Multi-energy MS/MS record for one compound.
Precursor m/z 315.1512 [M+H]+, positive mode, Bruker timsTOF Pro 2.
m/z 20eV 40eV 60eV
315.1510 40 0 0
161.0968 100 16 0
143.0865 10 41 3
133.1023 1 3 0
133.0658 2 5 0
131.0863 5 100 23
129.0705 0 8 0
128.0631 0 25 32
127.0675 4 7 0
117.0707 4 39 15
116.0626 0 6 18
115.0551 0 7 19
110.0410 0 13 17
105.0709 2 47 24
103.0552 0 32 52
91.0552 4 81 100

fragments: 110.0410 C6H5FN+
formula: C18H19FN2O2
smiles: O=C(NCc1cncc(F)c1)C1(c2ccccc2)CCOCC1
